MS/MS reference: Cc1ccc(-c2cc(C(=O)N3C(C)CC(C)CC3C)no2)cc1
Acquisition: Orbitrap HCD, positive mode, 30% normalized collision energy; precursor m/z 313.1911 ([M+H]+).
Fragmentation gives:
data = [(69.070, 100), (203.081, 61), (229.097, 37), (119.049, 22), (112.039, 21), (111.117, 16), (313.191, 10), (132.080, 7), (186.091, 7), (174.128, 7), (55.054, 6), (158.096, 6), (295.145, 6), (154.122, 5), (84.044, 5), (70.028, 5), (158.060, 4)]
